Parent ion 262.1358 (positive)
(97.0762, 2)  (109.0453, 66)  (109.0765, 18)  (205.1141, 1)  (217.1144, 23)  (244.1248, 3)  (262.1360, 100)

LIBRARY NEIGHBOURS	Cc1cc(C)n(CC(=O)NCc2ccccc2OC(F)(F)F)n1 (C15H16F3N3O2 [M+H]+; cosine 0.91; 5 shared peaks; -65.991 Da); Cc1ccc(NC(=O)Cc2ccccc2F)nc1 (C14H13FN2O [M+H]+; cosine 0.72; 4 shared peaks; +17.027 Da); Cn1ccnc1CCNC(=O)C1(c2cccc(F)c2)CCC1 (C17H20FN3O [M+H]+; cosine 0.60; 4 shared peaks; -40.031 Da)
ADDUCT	[M+H]+
NEUTRAL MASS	261.1277
CANDIDATE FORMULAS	C11H17F2N3O2 (-1.4 ppm), C14H16FN3O (+3.0 ppm), C12H21FNO2P (-3.3 ppm); 13 CHNOPSFCl formulas within 10 ppm
FORMULA	C14H16FN3O
PRECURSOR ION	C14H17FN3O+
FRAGMENTS	109.0765 C6H9N2+; 109.0453 C7H6F+
SMILES	Cc1cc(C)n(CC(=O)NCc2ccccc2F)n1
INSTRUMENT	Bruker timsTOF Pro 2
COLLISION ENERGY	20 eV
CCS	162.2
